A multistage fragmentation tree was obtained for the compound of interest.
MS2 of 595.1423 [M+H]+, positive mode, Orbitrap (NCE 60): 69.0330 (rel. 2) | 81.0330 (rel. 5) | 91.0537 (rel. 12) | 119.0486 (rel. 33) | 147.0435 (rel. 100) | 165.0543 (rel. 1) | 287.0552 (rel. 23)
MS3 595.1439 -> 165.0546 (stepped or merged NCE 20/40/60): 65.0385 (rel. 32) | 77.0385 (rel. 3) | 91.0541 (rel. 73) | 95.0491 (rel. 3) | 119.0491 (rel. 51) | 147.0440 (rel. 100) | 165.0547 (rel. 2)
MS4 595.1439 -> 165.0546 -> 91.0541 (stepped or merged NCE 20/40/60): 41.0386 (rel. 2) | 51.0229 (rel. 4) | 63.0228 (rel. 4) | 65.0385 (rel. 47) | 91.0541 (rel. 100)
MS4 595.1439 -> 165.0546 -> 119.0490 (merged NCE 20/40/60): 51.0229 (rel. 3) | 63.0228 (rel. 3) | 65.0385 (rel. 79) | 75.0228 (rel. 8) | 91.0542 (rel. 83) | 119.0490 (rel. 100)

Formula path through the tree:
C30H27O13+ -(C21H18O10)-> C9H9O3+ -(C2H2O3)-> C7H7+
C30H27O13+ -(C21H18O10)-> C9H9O3+ -(CH2O2)-> C8H7O+
formula: C30H26O13
np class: Shikimates and Phenylpropanoids; Flavonoids
smiles: O=C(C=Cc1ccc(O)cc1)OCC1OC(Oc2c(-c3ccc(O)cc3)oc3cc(O)cc(O)c3c2=O)C(O)C(O)C1O
name: Tiliroside
